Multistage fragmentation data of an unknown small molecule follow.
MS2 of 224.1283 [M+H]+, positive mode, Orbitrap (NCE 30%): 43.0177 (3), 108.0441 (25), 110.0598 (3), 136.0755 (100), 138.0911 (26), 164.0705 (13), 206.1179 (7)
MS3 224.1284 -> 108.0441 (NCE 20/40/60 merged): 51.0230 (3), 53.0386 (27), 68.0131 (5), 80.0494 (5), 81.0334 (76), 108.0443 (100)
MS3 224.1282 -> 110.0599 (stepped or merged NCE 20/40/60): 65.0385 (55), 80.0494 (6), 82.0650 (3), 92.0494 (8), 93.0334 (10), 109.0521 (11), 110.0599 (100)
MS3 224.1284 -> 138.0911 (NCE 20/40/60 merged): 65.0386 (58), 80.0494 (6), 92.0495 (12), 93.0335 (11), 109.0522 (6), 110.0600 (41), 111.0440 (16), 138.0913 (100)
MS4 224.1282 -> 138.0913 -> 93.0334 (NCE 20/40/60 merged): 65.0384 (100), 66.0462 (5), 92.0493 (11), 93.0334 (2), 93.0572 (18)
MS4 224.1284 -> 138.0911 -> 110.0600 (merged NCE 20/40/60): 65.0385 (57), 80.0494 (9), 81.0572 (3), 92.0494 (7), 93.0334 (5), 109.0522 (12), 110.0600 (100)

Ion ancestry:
C12H18NO3+ -(C6H12O2)-> C6H6NO+
C12H18NO3+ -(C6H10O2)-> C6H8NO+
C12H18NO3+ -(C4H6O2)-> C8H12NO+ -(C2H7N)-> C6H5O+
C12H18NO3+ -(C4H6O2)-> C8H12NO+ -(C2H4)-> C6H8NO+
1. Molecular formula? C12H17NO3
2. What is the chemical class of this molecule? Anilides
3. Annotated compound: Bucetin
4. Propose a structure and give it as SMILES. CCOc1ccc(NC(=O)CC(C)O)cc1
